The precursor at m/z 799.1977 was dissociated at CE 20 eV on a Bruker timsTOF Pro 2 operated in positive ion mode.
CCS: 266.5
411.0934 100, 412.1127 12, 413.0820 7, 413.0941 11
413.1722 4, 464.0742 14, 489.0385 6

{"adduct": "[2M+Na]+", "formula": "C18H20N4O2S2"}
